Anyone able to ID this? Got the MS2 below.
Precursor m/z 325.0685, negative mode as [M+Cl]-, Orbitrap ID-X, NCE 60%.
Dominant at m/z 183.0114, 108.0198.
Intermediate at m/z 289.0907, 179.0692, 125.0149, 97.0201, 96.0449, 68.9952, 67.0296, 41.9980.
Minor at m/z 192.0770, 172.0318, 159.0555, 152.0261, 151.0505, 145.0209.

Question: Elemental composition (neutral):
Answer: C11H13F3N4O2
Question: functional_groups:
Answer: amide; lactam; pyrazole; trifluoromethyl
Question: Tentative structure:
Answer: O=C1CCCC(C(=O)Nc2cnn(CC(F)(F)F)c2)N1
